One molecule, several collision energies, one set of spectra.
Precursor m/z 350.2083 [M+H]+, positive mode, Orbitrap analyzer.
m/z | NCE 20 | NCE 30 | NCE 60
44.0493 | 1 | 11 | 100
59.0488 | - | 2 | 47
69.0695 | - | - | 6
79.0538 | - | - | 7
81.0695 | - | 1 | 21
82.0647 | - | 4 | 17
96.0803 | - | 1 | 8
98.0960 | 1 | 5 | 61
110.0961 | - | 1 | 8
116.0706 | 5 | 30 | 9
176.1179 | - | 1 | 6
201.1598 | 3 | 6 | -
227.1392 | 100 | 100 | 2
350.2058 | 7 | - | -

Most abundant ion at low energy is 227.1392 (C11H19N2O3+); at high energy it is 44.0493 (C2H6N+).
Formula: C18H27N3O4
Smiles: CCOCC(=O)NCC1CCN(C(=O)Nc2ccccc2OC)CC1
